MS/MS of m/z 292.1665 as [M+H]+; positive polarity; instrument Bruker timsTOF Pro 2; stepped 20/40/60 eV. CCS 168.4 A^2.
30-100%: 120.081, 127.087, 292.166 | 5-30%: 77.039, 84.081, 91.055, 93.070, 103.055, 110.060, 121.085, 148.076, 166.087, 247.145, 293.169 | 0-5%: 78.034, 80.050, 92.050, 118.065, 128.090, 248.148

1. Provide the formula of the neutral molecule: C15H21N3O3
2. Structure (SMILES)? CC(C)c1ccc(C(=O)N2CCCC(O)(C(N)=O)C2)nc1
